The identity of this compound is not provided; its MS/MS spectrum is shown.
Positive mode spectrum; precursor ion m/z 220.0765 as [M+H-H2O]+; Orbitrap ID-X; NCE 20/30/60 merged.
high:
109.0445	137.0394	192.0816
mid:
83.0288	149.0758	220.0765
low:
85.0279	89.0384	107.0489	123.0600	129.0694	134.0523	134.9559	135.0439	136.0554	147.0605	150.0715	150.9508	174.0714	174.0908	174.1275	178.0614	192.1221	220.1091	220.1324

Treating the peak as [M+H-H2O]+ leaves a neutral of 220.0765 + 17.0033 = 237.0798 Da.
Entry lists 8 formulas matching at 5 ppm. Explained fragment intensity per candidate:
C12H12FNO3 -1.4 ppm, 98%
C7H13ClFN5O +2.2 ppm, 23%
C6H13FN5O2P +2.9 ppm, 34%
m/z 174.0714 fits C12H12FNO3 (as C11H9FN+) and rules out C6H13FN5O2P.
Top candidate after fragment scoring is C12H12FNO3 at -1.4 ppm with RDBE 7.
Taking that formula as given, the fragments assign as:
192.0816 C11H11FNO+, loss of carbon monoxide (CO)
137.0394 C8H6FO+, loss of C4H5NO
109.0445 C7H6F+, loss of C5H5NO2; fluorobenzyl
Observed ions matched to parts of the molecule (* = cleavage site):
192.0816 *C1(NC(=O)c2cc(C)ccc2F)CC1
137.0394 *C(=O)c1cc(C)ccc1F
109.0445 *c1cc(C)ccc1F
Assigned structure Cc1ccc(F)c(C(=O)NC2(C(=O)O)CC2)c1; molecular formula C12H12FNO3.
